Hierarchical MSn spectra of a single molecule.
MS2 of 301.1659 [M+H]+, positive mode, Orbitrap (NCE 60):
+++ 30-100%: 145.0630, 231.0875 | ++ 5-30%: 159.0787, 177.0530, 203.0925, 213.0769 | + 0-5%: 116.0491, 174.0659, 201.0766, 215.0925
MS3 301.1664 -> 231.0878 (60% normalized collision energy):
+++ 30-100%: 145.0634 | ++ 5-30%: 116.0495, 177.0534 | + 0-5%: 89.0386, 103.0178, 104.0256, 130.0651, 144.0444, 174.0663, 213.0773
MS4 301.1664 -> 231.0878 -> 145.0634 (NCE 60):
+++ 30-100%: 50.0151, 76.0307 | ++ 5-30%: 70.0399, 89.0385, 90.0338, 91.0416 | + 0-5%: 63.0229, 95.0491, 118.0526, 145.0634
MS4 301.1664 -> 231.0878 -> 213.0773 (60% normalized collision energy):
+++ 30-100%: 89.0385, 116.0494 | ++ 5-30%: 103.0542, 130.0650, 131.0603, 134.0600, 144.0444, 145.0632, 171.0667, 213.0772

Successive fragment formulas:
C16H21N4O2+ -(C5H10)-> C11H11N4O2+ -(C3H4NO2)-> C8H7N3+
C16H21N4O2+ -(C5H10)-> C11H11N4O2+ -(H2O)-> C11H9N4O+
FORMULA	C16H20N4O2
SMILES	CCC1(C)COCCN1C(=O)c1ccc(-n2cnnc2)cc1
